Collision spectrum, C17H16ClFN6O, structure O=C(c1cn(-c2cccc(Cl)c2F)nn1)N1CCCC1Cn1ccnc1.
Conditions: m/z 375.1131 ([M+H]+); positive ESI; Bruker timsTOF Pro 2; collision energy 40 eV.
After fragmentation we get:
s 30-100% at m/z 279.070,195.997.
m 5-30% at m/z 168.002,84.082.
w 0-5% at m/z 307.076,244.102,209.028,198.012,182.017,161.028.
Ion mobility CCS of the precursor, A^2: 190.7
